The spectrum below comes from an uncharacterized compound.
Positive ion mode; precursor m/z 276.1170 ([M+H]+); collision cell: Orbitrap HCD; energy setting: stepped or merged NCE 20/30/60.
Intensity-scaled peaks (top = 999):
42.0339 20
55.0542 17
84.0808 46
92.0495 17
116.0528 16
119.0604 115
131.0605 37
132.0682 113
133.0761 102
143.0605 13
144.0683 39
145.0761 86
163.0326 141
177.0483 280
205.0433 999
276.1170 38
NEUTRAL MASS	275.1092
PRECURSOR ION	C14H18N3OS+
FORMULA	C14H17N3OS
RDBE	8
GROUPS	amide, thioether, benzene ring, imidazole
SMILES	CC1CN(C(=O)CSc2nc3ccccc3n2C)C1
